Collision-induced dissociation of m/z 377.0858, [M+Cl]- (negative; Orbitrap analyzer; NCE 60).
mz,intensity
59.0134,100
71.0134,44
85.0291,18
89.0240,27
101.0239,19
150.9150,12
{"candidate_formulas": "C12H22O11 (+0.5 ppm), C15H23N2O3PS (-0.9 ppm), C10H18N10S2 (+1.9 ppm); 37 CHNOPSFCl formulas within 5 ppm", "formula": "C12H22O11", "fragments": "101.0239 C4H5O3-; 89.0240 C3H5O3-; 85.0291 C4H5O2-; 71.0134 C3H3O2-; 59.0134 C2H3O2-", "diagnostic_ions": "59.0134 = acetate or sugar cross-ring ion", "class": "Fatty acyl glycosides", "smiles": "O=CC(O)C(O)C(O)C(O)COC1OC(CO)C(O)C(O)C1O", "name": "Melibiose, pure"}
